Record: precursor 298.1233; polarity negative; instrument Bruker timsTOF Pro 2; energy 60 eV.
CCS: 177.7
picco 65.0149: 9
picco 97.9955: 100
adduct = [M-H]-
formula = C13H21N3O3S
fragments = 97.9955 C3H2N2S-; 65.0149 C3HN2-
groups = methoxy, urea, thiazole
smiles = COC1COCC1NC(=O)Nc1ncc(C(C)(C)C)s1
